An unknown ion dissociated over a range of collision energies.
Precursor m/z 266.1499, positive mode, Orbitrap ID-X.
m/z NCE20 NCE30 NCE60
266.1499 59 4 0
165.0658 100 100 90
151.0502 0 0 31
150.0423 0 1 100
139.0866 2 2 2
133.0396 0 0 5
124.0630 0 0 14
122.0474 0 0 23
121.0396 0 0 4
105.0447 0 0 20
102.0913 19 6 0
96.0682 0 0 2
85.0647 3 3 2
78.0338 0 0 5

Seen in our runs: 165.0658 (C8H9N2O2+) tops the low-energy scan, 150.0423 (C7H6N2O2+) tops the high-energy scan.
Question: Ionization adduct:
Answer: [M+H]+
Question: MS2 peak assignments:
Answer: 165.0658 C8H9N2O2+, 151.0502 C7H7N2O2+, 150.0423 C7H6N2O2+, 124.0630 C6H8N2O+, 122.0474 C6H6N2O+, 105.0447 C6H5N2+, 102.0913 C5H12NO+
Question: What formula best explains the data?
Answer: C13H19N3O3
Question: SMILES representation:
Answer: COc1ccc(NC(=O)NCC2CCCO2)c(C)n1
